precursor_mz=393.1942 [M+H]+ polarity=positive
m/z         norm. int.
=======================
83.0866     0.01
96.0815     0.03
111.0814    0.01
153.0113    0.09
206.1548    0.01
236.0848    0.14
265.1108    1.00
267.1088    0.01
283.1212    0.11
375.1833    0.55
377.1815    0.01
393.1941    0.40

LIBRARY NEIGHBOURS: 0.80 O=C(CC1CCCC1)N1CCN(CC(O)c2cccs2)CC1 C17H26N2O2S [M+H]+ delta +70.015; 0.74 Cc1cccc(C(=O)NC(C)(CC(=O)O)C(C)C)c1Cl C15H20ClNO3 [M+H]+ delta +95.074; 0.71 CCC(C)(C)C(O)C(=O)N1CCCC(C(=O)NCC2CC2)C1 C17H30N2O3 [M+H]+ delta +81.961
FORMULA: C21H29ClN2O3
SMILES: Clc1cccc(C(=O)NCC2(O)CCN(C(=O)C3CC(C)(C)C3)CC2)c1C
INSTRUMENT: Bruker timsTOF Pro 2
COLLISION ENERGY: 20 eV
CCS: 205.3
